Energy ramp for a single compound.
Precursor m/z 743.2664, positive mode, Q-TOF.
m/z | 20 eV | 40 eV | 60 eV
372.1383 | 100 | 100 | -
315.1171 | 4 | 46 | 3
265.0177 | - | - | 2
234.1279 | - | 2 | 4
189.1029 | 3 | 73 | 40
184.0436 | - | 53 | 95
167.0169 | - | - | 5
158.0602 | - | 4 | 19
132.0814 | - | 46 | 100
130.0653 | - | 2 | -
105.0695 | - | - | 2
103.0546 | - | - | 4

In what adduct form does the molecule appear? [2M+H]+. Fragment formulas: 189.1029 C11H13N2O+, 184.0436 C8H10NO2S+, 158.0602 C10H8NO+, 132.0814 C9H10N+. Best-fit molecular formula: C19H21N3O3S. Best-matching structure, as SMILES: Cc1ccc2cc(C(=O)N(C)C(C)c3cccc(S(N)(=O)=O)c3)[nH]c2c1.
